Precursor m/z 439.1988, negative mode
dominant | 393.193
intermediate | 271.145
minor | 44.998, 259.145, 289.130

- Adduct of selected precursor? [M+HCOO]-
- Formulas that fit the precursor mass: C22H26N4O3 (+0.3 ppm), C14H28ClFN8O2 (-0.5 ppm), C15H31F4N2O3P (-0.6 ppm), C12H27FN10O2S (-4.4 ppm); 38 CHNOPSFCl formulas within 5 ppm
- Assigned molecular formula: C22H26N4O3
- Formula, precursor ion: C23H27N4O5-
- Assign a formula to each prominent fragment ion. 393.193 C22H25N4O3-, 271.145 C16H19N2O2-, 259.145 C15H19N2O2-
- Give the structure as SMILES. O=C(CNC(=O)C1CCCN(C(=O)c2ccncc2)C1)NCCc1ccccc1
- MS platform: Orbitrap ID-X
- CE: NCE 20%
